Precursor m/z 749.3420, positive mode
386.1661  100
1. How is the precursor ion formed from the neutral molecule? [2M+Na]+
2. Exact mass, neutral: 363.1758
3. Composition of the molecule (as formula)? C19H23F2N3O2
4. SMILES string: Cc1ocnc1CNC(=O)N1CCC(CCc2ccc(F)cc2F)CC1
5. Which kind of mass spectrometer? Bruker timsTOF Pro 2
6. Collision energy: 40 eV
7. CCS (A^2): 277.4
